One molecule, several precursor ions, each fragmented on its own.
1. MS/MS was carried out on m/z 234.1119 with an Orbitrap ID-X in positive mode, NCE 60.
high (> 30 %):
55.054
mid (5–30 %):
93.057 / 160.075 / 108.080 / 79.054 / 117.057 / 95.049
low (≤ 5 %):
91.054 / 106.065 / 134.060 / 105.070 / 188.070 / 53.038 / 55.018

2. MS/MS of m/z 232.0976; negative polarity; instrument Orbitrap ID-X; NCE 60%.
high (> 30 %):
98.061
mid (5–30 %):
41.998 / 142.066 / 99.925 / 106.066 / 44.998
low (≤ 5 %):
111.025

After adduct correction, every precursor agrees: 233.1046 from 234.1119 as [M+H]+; 233.1049 from 232.0976 as [M-H]-.
Anyone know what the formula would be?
C13H15NO3
Which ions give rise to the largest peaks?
from the [M-H]- precursor, 142.066 C10H8N-; 106.066 C7H8N-; 98.061 C5H8NO-; 44.998 CHO2-; 41.998 CNO-
Best-matching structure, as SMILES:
c1cc(C)c(NC(=O)C2CCC2)cc1C(=O)O
